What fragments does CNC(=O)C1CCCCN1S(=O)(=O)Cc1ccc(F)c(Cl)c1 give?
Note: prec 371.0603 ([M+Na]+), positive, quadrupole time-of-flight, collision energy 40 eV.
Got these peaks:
mz <- c(106.063, 143.006, 145.004, 164.092, 196.995, 222.922, 228.077, 248.133, 257.114, 267.008)
rel <- c(100, 4, 12, 27, 4, 3, 46, 21, 10, 6)
Collision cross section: 256.0
